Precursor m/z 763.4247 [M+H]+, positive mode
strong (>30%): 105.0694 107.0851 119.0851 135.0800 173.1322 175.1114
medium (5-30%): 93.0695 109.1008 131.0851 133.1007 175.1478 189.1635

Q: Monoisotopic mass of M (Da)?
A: 762.4190
Q: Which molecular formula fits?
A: C41H62O13
Q: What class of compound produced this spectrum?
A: Steroids and steroid derivatives
Q: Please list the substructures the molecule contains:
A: ketone, alcohol, glycoside, steroid-type tetracycle
Q: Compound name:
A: Picfeltarraenin IA
Q: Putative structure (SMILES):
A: CC(C)C1=CC(=O)C(C)(C2C(O)CC3(C)C4CC=C5C(CCC(OC6OCC(O)C(O)C6OC6OC(C)C(O)C(O)C6O)C5(C)C)C4(C)C(=O)CC23C)O1
Q: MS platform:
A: Orbitrap ID-X
Q: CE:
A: NCE 60
